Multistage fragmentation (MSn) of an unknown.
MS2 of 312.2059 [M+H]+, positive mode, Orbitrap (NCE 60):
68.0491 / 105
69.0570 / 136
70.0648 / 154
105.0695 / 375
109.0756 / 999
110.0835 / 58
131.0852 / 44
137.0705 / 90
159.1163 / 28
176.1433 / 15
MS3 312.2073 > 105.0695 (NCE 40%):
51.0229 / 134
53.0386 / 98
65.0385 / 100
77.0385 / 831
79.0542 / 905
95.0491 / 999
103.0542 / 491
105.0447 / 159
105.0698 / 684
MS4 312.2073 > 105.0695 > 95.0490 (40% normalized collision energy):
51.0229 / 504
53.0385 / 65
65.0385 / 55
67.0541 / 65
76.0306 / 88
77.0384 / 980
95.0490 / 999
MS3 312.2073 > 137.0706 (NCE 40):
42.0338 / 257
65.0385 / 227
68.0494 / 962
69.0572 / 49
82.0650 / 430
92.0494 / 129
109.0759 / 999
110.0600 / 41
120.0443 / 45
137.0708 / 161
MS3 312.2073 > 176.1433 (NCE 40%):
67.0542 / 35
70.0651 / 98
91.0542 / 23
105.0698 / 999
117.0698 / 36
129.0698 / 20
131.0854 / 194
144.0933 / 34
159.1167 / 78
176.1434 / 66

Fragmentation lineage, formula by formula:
C19H26N3O+ -(C11H17N3O)-> C8H9+
C19H26N3O+ -(C12H17N)-> C7H9N2O+
C19H26N3O+ -(C7H8N2O)-> C12H18N+
{"formula": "C19H25N3O", "smiles": "Cc1ccccc1CC1CCCN1C(=O)Cc1c(C)n[nH]c1C"}
